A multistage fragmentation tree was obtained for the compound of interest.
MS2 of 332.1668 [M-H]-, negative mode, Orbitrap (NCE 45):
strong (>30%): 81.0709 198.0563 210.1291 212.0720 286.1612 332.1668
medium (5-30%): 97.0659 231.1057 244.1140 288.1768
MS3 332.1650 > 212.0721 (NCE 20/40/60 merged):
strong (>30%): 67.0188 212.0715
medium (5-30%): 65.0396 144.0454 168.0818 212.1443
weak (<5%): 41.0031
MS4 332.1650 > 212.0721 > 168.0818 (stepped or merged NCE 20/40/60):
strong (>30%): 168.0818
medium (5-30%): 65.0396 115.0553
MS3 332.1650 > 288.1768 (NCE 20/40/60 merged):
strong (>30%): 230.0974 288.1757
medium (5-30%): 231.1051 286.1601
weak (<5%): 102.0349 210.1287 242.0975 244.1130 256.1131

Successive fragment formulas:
C22H22NO2- -(C9H12)-> C13H10NO2- -(CO2)-> C12H10N-
C22H22NO2- -(CO2)-> C21H22N-
1. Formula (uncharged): C22H23NO2
2. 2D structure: CCCCc1c(O)cc(-c2ccccc2)n(Cc2ccccc2)c1=O
